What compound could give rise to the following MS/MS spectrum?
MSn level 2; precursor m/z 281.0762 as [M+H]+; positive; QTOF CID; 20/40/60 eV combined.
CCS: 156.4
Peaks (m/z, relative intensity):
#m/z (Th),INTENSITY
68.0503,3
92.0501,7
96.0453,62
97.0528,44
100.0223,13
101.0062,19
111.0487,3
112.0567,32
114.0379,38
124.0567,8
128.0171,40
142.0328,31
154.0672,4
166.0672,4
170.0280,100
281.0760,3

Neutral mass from [M+H]+: 281.0762 - 1.0073 = 280.0689 Da.
Mass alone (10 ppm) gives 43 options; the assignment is C13H13FN2O2S, error +2.7 ppm, RDBE 8.
The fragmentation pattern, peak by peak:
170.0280 C7H8NO2S+, loss of C6H6FN
154.0672 C8H9FNO+, loss of C5H5NOS
124.0567 C7H7FN+, loss of C6H7NO2S
112.0567 C6H7FN+, loss of C7H7NO2S
97.0528 C5H7NO+, loss of C8H7FNOS
68.0503 C4H6N+, loss of C9H8FNO2S
Substructures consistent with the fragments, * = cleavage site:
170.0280 *C(=O)CSCc1cc(C)no1
154.0672 *CC(=O)Nc1ccccc1F
112.0567 *Nc1ccccc1F
97.0528 *Cc1cc(C)no1
Everything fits Cc1cc(CSCC(=O)Nc2ccccc2F)on1, a C13H13FN2O2S molecule.
